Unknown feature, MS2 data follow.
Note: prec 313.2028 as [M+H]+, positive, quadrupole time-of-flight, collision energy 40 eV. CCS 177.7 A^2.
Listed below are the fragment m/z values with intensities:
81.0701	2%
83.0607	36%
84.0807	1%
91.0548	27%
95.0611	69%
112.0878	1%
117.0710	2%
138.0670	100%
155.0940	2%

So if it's [M+H]+, the molecule itself is 313.2028 - 1.0073 = 312.1955 Da.
Searched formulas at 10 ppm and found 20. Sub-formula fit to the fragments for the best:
C18H24N4O +1.6 ppm, 100%
C15H25FN4O2 -2.0 ppm, 100%
C16H29N2O2P -3.7 ppm, 100%
C15H28N4OS -9.2 ppm, 100%
Tie-break: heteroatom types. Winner C18H24N4O (+1.6 ppm, RDBE 9); runner-up C15H25FN4O2 needs more element kinds.
Fragment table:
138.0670 C6H8N3O+, loss of C12H17N
95.0611 C5H7N2+, loss of C13H18N2O
91.0548 C7H7+, loss of C11H18N4O; benzyl/tropylium
83.0607 C4H7N2+, loss of C14H18N2O
This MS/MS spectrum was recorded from Cn1nccc1CNC(=O)NC1(Cc2ccccc2)CCCC1, which has the formula C18H24N4O.
